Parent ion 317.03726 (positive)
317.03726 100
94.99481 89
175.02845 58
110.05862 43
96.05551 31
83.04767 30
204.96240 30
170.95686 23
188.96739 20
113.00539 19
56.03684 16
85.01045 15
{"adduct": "[M+H]+", "formula": "C10H12N4O4S2", "fragments": "204.96240 C6H5O4S2+; 188.96739 C6H5O3S2+; 175.02845 C4H7N4O2S+; 170.95686 C6H3O2S2+; 110.05862 C4H6N4+; 96.05551 C4H6N3+; 94.99481 C5H3S+; 83.04767 C3H5N3+", "rdbe": "7", "smiles": "Cc1cc(S(=O)(=O)NCCc2ncn[nH]2)sc1C(=O)O", "instrument": "Orbitrap ID-X, MSn scans merged into one pseudo-MS2", "collision_energy": "stepped or merged NCE 20/30/40/60"}
